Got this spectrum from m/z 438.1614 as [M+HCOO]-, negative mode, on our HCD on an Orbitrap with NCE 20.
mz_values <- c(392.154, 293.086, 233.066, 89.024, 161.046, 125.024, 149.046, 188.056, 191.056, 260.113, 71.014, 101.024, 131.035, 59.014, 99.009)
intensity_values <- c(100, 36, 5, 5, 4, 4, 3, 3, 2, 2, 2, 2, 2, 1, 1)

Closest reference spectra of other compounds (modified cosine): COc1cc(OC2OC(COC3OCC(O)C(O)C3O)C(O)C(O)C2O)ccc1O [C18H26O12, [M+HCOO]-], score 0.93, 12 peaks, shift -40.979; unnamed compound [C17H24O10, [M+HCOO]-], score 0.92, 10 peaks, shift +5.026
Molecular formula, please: C16H27NO10
What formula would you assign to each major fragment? 293.086 C11H17O9-; 233.066 C9H13O7-; 89.024 C3H5O3-
What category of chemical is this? Organic oxygen compounds > Organooxygen compounds > Carbohydrates and carbohydrate conjugates
Proposed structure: C1(OC(C#N)C(C)C)OC(COC2OCC(O)(CO)C2O)C(O)C(O)C1O
